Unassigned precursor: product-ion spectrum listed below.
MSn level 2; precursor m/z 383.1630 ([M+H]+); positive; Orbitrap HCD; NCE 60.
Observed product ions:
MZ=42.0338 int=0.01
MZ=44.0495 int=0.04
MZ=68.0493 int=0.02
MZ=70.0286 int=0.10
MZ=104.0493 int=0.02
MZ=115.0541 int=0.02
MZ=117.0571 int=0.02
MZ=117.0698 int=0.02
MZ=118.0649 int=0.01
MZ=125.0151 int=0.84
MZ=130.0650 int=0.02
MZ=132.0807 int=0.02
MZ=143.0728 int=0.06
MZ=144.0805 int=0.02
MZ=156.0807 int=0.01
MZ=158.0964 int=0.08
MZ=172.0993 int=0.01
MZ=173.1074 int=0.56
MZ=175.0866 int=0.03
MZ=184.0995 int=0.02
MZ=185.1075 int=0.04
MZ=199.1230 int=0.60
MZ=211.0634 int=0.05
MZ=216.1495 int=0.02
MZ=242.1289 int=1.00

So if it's [M+H]+, the molecule itself is 383.1630 - 1.0073 = 382.1557 Da.
Elemental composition C21H23ClN4O (-0.8 ppm, RDBE 12), picked from 51 formulas within 5 ppm.
Major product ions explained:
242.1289 C14H16N3O+, loss of C7H8ClN
211.0634 C10H12ClN2O+, loss of C11H12N2
199.1230 C13H15N2+, loss of C8H9ClN2O
185.1075 C12H13N2+, loss of C9H11ClN2O
173.1074 C11H13N2+, loss of C10H11ClN2O
125.0151 C7H6Cl+, loss of C14H18N4O; chlorobenzyl
70.0286 C3H4NO+, loss of C18H20ClN3
Compound: Cc1nn(CCNC(=O)NCc2ccc(Cl)cc2)c(C)c1-c1ccccc1; Formula: C21H23ClN4O
